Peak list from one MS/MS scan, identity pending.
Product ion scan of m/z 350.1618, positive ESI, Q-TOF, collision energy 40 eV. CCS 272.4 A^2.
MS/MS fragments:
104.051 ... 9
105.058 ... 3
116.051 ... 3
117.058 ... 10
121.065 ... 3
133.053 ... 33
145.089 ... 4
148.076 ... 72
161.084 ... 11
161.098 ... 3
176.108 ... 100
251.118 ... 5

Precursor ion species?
[M+H]+
The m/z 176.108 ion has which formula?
C11H14NO+
Identify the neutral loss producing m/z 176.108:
C8H6N4O
What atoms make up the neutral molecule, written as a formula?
C19H19N5O2
Structural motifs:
amide, methoxy, benzene ring
Deduced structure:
COc1ccc2c(c1)CCN2C(=O)C(C)n1nnc(-c2ccccc2)n1
